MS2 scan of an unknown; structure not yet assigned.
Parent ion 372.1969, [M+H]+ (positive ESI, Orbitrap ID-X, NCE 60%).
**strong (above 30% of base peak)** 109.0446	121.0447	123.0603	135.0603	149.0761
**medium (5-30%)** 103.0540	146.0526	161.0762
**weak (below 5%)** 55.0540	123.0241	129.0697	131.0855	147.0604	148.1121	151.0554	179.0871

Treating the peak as [M+H]+ leaves a neutral of 372.1969 - 1.0073 = 371.1896 Da.
Mass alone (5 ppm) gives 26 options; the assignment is C22H26FNO3, error -0.1 ppm, RDBE 10.
Key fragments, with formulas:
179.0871 C11H12FO+, loss of C11H15NO2
161.0762 C11H10F+, loss of C11H17NO3
149.0761 C10H10F+, loss of C12H17NO3
146.0526 C10H7F+, loss of C12H20NO3
135.0603 C9H8F+, loss of C13H19NO3
123.0603 C8H8F+, loss of C14H19NO3
121.0447 C8H6F+, loss of C14H21NO3
109.0446 C7H6F+, loss of C15H21NO3; fluorobenzyl
103.0540 C8H7+, loss of C14H20FNO3
Matched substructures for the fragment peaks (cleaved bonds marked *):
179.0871 *C1(c2ccc(F)cc2)CCOCC1
103.0540 *c1cc(C)cc(C)c1
The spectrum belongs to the C22H26FNO3 compound Cc1cc(C)cc(C(O)CNC(=O)C2(c3ccc(F)cc3)CCOCC2)c1.
